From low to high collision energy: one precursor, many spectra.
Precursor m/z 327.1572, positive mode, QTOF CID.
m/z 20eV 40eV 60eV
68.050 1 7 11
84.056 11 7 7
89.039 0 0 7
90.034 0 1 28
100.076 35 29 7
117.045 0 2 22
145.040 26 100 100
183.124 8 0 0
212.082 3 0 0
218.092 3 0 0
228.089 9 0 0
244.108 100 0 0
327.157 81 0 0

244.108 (C13H14N3O2+) dominates at low energy and 145.040 (C8H5N2O+) at high energy.
Adduct: [M+H]+
Formula: C16H18N6O2
Name: 3-[(2S,4R)-4-methoxy-2-(4-methyl-4H-1,2,4-triazol-3-yl)pyrrolidine-1-carbonyl]-1H-indazole
Smiles: COC1CC(c2nncn2C)N(C(=O)c2n[nH]c3ccccc23)C1
